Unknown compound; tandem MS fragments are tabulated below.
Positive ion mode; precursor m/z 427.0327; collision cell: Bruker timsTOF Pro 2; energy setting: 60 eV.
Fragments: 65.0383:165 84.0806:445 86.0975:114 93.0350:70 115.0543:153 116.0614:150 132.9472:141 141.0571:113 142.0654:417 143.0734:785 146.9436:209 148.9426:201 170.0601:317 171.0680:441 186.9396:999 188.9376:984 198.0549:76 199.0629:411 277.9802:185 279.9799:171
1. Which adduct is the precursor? [M+H]+
2. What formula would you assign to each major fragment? 277.9802 C12H9BrNO2+, 199.0629 C12H9NO2+, 186.9396 C6H4BrO2+, 170.0601 C11H8NO+, 146.9436 C4H4BrO+, 86.0975 C5H12N+, 84.0806 C5H10N+, 65.0383 C5H5+
3. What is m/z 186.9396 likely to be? C6H4BrO2+
4. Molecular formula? C17H19BrN2O4S
5. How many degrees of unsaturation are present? 9
6. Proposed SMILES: Cc1cc(Br)oc1C(=O)Nc1ccc(S(=O)(=O)N2CCCCC2)cc1
